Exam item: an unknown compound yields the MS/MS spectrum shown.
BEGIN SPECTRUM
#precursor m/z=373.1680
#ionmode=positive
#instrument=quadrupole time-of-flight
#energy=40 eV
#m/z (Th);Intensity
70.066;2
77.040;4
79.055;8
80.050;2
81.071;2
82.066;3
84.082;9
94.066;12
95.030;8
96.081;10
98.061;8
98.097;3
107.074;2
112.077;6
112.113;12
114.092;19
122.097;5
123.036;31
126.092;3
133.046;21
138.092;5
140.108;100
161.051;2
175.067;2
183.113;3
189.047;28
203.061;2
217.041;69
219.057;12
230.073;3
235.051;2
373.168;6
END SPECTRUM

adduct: [M+H]+
precursor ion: C19H22FN4O3+
fragments: 217.041 C11H6FN2O2+; 189.047 C10H6FN2O+; 140.108 C8H14NO+
formula: C19H21FN4O3
smiles: O=C(NCC1CN(C2CC2)CCO1)c1ccc(=O)n(-c2ccccc2F)n1
